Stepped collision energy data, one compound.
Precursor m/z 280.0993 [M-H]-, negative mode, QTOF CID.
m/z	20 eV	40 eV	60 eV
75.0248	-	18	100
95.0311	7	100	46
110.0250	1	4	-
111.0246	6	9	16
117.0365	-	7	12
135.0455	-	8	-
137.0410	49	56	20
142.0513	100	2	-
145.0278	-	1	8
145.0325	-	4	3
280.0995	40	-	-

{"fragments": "142.0513 C6H8NO3-; 137.0410 C8H6FO-; 95.0311 C6H4F-", "formula": "C14H16FNO4", "smiles": "COc1cccc(F)c1C(C)NC(=O)C1CC1C(=O)O"}
